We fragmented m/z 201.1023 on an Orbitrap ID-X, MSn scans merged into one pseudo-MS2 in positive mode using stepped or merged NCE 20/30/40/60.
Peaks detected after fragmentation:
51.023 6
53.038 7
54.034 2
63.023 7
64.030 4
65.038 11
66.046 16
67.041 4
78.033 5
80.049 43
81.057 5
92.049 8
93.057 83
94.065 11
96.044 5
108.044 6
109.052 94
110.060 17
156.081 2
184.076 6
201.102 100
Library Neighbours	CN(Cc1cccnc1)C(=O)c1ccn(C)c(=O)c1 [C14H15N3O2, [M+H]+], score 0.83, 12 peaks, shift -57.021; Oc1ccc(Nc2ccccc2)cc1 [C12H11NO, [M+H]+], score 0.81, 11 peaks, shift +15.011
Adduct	[M+H]+
Formula	C12H12N2O
Fragments	109.052 C6H7NO+, 93.057 C6H7N+, 80.049 C5H6N+
Groups	phenol, aniline nitrogen, benzene ring, pyridine
Smiles	c1cccc(NCc2ccccn2)c1O
